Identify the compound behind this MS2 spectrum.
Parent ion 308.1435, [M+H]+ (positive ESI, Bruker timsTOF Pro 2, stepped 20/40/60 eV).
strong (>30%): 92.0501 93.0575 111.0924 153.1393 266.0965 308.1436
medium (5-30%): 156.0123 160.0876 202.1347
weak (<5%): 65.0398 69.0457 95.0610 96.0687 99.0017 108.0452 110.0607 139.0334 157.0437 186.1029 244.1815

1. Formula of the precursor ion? C15H22N3O2S+
2. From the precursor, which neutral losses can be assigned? C3H6 (propene) to 266.0965
3. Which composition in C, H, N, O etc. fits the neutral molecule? C15H21N3O2S
4. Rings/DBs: 7
5. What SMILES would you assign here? CC(C)c1cnc(S(=O)(=O)Cc2ccccn2)n1C(C)C
6. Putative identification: 2-({[1,5-bis(propan-2-yl)-1H-imidazol-2-yl]sulfonyl}methyl)pyridine
